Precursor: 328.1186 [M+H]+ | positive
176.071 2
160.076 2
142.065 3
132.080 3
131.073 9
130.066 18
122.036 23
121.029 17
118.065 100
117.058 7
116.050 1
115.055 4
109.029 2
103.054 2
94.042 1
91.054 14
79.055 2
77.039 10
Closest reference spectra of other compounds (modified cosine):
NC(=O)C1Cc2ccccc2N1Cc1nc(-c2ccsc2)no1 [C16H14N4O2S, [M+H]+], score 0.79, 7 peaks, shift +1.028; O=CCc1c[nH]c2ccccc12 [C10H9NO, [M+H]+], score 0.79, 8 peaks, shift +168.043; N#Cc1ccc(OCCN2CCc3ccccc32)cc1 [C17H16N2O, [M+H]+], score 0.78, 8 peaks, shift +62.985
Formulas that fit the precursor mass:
C18H17NO5 (+2.0 ppm), C16H19F2NO2S (+2.7 ppm), C11H19F6NOS (+6.6 ppm), C13H21Cl2F2N3 (+10.0 ppm); 52 CHNOPSFCl formulas within 10 ppm
Neutral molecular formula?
C18H17NO5
Parent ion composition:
C18H18NO5+
Substructures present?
carboxylic acid, amide, methoxy, benzene ring
Give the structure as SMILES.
COc1ccccc1OCC(=O)N1CC(C(=O)O)c2ccccc21
Which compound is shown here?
1-[2-(2-methoxyphenoxy)acetyl]-2,3-dihydro-1H-indole-3-carboxylic acid
Instrument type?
Bruker timsTOF Pro 2
CE:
60 eV
Collision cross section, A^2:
174.1
